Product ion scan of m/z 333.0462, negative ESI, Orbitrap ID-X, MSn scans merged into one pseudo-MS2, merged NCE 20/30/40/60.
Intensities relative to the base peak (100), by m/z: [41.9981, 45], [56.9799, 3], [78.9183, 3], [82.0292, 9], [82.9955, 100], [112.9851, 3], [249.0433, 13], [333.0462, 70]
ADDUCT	[M-H]-
NEUTRAL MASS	334.0543
PRECURSOR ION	C16H14ClN2O2S-
FRAGMENTS	249.0433 C12H10ClN2O2-, 82.9955 C4H3S-, 82.0292 C4H4NO-, 41.9981 CNO-
DIAGNOSTIC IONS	41.9981 = cyanate
FORMULA	C16H15ClN2O2S
RDBE	10
GROUPS	amide; lactam; benzene ring; thiophene; aryl chloride
SMILES	c1cc(N2CC(CNC(=O)c3cccs3)CC2=O)ccc1Cl
